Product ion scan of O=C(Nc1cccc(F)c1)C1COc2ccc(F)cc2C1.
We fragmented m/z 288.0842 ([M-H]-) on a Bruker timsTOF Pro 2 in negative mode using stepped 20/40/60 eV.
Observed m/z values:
110.041:7, 121.045:2, 135.025:3, 137.041:40, 151.056:16, 165.036:100, 288.084:5
